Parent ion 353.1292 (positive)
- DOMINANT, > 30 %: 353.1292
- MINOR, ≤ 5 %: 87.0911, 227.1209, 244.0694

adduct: [M+Na]+
formula: C18H22N2O2S
smiles: CCCN(CCC)C(=O)c1ccccc1NC(=O)c1cccs1
instrument: Orbitrap ID-X
collision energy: 20% (normalized)
